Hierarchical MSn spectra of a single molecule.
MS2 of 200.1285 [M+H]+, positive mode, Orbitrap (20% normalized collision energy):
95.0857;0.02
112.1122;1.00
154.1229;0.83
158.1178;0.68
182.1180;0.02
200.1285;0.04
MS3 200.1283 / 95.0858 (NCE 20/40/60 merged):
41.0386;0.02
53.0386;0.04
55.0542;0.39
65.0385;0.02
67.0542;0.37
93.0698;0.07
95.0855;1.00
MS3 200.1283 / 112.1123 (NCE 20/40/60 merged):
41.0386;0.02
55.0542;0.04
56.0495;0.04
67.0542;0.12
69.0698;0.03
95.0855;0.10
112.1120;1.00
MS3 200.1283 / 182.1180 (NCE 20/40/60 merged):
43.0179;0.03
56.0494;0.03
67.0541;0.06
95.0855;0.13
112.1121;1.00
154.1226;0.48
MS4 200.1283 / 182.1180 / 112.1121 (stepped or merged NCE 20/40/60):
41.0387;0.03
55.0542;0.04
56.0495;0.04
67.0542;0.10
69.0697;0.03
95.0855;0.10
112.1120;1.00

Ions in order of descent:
C10H18NO3+, minus C3H7NO3 gives C7H11+
C10H18NO3+, minus C3H4O3 gives C7H14N+
C10H18NO3+, minus H2O gives C10H16NO2+, minus C3H2O2 gives C7H14N+
FORMULA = C10H17NO3
SMILES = CC(=O)NC1(C(=O)O)CCCCCC1
NAME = 1-acetamidocycloheptane-1-carboxylic acid
